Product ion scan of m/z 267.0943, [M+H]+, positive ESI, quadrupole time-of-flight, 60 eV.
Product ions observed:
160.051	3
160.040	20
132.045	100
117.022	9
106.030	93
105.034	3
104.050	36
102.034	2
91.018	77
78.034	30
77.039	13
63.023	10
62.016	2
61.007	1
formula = C13H12F2N2O2
rdbe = 8
smiles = Cc1nc2c(C(=O)N3CC(F)C(F)C3)cccc2o1
